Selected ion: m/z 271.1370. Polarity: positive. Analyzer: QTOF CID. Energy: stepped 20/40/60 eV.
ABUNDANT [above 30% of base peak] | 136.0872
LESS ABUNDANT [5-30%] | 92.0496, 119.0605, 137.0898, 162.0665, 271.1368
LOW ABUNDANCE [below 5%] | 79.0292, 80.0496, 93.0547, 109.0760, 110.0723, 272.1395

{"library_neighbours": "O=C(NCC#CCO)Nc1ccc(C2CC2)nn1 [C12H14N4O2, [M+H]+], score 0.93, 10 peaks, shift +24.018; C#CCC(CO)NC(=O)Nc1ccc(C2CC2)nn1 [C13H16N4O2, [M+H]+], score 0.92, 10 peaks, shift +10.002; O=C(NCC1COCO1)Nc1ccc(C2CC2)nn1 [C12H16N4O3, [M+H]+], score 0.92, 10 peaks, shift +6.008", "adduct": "[M+H]+", "neutral_mass": "270.1292", "formula": "C12H16F2N4O", "precursor_ion": "C12H17F2N4O+", "name": "1-(6-cyclopropylpyridazin-3-yl)-3-(3,3-difluorobutan-2-yl)urea", "smiles": "c1cc(NC(=O)NC(C)C(C)(F)F)nnc1C1CC1"}
